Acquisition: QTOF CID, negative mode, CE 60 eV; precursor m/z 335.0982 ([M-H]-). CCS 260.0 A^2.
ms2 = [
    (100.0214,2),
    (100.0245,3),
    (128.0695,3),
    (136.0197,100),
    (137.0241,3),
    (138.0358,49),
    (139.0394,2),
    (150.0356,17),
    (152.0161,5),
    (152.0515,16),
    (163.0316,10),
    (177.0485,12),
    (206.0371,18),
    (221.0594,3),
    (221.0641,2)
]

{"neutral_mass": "336.1056", "fragments": "152.0515 C8H7FNO-; 150.0356 C8H5FNO-", "formula": "C15H17FN4O2S", "rdbe": "9", "groups": "methoxy; urea; benzene ring; aryl fluoride", "smiles": "COc1ccc(CN(C)C(=O)Nc2nnc(C3CC3)s2)cc1F"}
